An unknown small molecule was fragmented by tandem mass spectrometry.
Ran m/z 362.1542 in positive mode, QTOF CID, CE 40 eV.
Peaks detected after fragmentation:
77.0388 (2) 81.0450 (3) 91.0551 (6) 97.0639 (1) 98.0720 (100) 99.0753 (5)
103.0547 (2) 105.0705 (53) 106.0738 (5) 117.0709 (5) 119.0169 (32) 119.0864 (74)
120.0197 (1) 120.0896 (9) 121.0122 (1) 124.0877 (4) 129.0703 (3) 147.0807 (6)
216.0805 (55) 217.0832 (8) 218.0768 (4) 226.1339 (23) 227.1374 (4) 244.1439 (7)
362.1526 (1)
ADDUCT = [M+H]+
PRECURSOR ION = C18H24N3O3S+
FRAGMENTS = 244.1439 C14H18N3O+, 226.1339 C14H16N3+, 147.0807 C10H11O+, 119.0864 C9H11+, 119.0169 C4H7O2S+, 105.0705 C8H9+, 98.0720 C4H8N3+, 91.0551 C7H7+
FORMULA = C18H23N3O3S
RDBE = 9
SMILES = n1c(C)cc(NC(=O)CCc2cccc(C)c2)n1C1CCS(=O)(=O)C1
